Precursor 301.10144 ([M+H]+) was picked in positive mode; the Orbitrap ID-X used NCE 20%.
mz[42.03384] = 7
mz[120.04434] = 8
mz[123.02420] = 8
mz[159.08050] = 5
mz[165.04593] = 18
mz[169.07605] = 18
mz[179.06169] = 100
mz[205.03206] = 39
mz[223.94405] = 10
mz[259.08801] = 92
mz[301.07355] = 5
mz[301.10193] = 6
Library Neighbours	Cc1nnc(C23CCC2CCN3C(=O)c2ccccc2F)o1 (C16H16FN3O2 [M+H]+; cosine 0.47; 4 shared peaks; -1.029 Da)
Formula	C16H16N2O2S
Precursor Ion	C16H17N2O2S+
Fragments	205.03206 C11H9O2S+
Smiles	Cc1ccc2cc(S(=O)(=O)n3nc(C)cc3C)ccc2c1
